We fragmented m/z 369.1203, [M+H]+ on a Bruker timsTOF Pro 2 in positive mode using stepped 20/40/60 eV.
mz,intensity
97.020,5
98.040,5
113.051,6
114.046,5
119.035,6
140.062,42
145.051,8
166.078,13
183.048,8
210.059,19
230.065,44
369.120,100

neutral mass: 368.1121
formula: C14H12F4N8
precursor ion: C14H13F4N8+
smiles: Fc1cnc(N2CCN(c3nc(C(F)(F)F)nc4[nH]cnc34)CC2)nc1
